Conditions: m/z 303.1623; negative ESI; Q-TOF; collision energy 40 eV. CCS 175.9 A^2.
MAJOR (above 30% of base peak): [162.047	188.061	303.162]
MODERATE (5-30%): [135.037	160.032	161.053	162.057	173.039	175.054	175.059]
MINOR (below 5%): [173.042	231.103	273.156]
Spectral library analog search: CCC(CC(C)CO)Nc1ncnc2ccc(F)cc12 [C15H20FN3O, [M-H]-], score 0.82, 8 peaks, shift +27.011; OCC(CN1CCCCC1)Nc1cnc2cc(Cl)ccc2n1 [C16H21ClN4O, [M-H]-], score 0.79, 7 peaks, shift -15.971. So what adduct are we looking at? [M-H]-. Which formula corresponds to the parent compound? C16H21FN4O. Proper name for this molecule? N-[2-(3,3-dimethylmorpholin-4-yl)ethyl]-6-fluoroquinazolin-4-amine. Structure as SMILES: CC1(C)COCCN1CCNc1ncnc2ccc(F)cc12.
